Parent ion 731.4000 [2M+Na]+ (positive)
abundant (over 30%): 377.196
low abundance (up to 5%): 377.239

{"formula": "C20H26N4O2", "instrument": "Bruker timsTOF Pro 2", "collision_energy": "40 eV", "ccs": "276.5"}
